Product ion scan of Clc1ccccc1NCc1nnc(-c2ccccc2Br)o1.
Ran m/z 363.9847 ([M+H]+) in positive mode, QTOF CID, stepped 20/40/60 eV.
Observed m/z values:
77.039|168
104.050|31
140.027|1000
154.948|24
182.945|166
224.968|240
363.985|64
CCS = 168.8
